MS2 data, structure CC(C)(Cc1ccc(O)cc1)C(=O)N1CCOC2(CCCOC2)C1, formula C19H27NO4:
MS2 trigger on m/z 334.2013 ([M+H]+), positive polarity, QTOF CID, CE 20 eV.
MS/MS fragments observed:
334.2009  100 [C19H28NO4+]
149.0958  61 [C10H13O+]
97.0668  26
250.1449  23 [C14H20NO3+]
274.1454  15 [C16H20NO3+]
271.1185  9 [C16H17NO3+]
